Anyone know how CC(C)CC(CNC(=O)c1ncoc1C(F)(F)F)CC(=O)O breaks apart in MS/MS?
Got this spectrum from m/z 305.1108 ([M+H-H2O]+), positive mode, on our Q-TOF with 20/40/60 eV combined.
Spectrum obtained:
high (>30%)	163.9960 [C5HF3NO2+] / 305.1112 [C13H16F3N2O3+]
mid (5-30%)	113.9990 / 136.0009 [C4HF3NO+] / 142.1230 [C8H16NO+] / 261.1212 [C12H16F3N2O+]
low (<5%)	86.0037 / 108.0060 [C3HF3N+] / 193.0222 [C6H4F3N2O2+] / 277.1166 [C12H16F3N2O2+]
CCS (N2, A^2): 163.2
